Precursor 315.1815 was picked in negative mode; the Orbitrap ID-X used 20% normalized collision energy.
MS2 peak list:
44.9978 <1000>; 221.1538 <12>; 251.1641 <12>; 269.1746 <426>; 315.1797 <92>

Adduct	[M+HCOO]-
Precursor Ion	C16H27O6-
Fragments	269.1746 C15H25O4-
Formula	C15H26O4
Rdbe	3
Groups	alcohol
Smiles	CC1(C)CCCC2(C)C1C(O)C=C(CO)C2(O)CO
Name	12-Hydroxy-6-epi-albrassitriol
